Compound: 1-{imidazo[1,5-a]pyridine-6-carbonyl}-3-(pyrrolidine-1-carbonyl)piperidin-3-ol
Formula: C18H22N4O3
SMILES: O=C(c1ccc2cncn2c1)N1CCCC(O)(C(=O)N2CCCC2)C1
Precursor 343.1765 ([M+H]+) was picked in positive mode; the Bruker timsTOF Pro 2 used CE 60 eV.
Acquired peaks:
- Tall [> 30 %]: 92.0504, 119.0617, 132.0820, 147.0575, 189.1035, 217.0983, 244.1088
- Medium [5–30 %]: 98.0610, 119.0374, 120.0449, 131.0685, 134.0970, 148.0747, 161.1083, 162.0922
CCS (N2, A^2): 186.2
